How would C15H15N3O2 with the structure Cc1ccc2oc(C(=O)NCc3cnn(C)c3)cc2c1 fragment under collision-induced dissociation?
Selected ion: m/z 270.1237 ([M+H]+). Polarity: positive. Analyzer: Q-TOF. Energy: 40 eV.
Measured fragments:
83.061 (32), 95.061 (999), 103.055 (60), 159.045 (230)
Collision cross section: 173.3
